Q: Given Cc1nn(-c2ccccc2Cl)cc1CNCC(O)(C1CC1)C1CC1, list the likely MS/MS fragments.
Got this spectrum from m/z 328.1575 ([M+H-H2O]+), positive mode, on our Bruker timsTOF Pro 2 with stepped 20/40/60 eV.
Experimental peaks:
75.0236 2
77.0388 3
79.0547 2
101.0396 6
103.0542 2
105.0707 12
111.0007 6
128.0501 9
129.0577 5
135.0817 10
137.0151 2
138.0112 3
152.0277 3
164.0274 11
169.0770 9
205.0536 100
